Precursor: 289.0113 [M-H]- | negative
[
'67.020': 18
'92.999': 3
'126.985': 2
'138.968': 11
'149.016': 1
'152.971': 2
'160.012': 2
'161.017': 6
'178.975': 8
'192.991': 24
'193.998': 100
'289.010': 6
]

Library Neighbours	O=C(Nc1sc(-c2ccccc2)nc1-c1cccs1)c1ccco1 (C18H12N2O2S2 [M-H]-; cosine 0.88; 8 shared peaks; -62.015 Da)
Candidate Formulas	C13H10N2O2S2 (+0.7 ppm), C6H7F4N4O3P (-2.1 ppm), C10H11FN2O3S2 (-3.2 ppm), C13H4F6O (+6.7 ppm), C12H7ClN4O3 (-7.2 ppm); 66 CHNOPSFCl formulas within 10 ppm
Formula	C13H10N2O2S2
Fragments	193.998 C8H6N2S2-; 192.991 C8H5N2S2-; 178.975 C7H3N2S2-; 161.017 C8H5N2S-; 67.020 C4H3O-
Rdbe	10
Groups	amide; furan; thiophene; thiazole
Smiles	Cc1nc(-c2cccs2)c(NC(=O)c2ccco2)s1
Instrument	Bruker timsTOF Pro 2
Collision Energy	40 eV
Ccs	163.6
